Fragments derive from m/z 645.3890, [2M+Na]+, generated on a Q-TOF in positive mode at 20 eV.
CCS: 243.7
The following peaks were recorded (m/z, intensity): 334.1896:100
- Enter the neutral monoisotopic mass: 311.1998
- Chemical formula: C19H25N3O
- Precursor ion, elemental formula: C38H50N6NaO2+
- Fragment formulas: 334.1896 C19H25N3NaO+
